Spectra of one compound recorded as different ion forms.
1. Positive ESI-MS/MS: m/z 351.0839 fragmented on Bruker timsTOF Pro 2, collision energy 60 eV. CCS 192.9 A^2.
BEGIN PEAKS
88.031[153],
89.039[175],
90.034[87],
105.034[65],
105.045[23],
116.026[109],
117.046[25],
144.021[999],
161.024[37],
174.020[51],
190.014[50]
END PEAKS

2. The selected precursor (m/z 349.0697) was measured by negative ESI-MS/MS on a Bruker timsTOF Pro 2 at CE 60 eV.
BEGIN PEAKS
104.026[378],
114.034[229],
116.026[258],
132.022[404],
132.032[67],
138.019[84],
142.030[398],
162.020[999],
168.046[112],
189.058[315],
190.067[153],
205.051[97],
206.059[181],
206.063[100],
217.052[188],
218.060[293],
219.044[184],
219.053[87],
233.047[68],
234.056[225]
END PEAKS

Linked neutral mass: 350.0766 from 351.0839 as [M+H]+, 350.0770 from 349.0697 as [M-H]-
{"formula": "C16H10N6O4", "fragments": "from the [M-H]- precursor, 206.063 C14H8NO-, 190.067 C14H8N-, 162.020 C8H4NO3-, 142.030 C9H4NO-", "smiles": "O=C(Nc1cccc(-c2nnn[nH]2)c1)c1cc2cc([N+](=O)[O-])ccc2o1"}
